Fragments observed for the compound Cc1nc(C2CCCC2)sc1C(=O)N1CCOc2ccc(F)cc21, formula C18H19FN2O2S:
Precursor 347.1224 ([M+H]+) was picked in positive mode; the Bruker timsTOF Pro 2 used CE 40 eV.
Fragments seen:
strong (>30%): 194.064 [C10H12NOS+] 347.123 [C18H20FN2O2S+]
medium (5-30%): 96.082 113.043 166.069 167.077 [C9H13NS+] 223.091 291.097 [C15H16FN2OS+] 319.093 [C16H16FN2O2S+]
weak (<5%): 70.996 126.002 132.081 138.036 [C7H8NS+] 152.051 [C8H7FNO+]
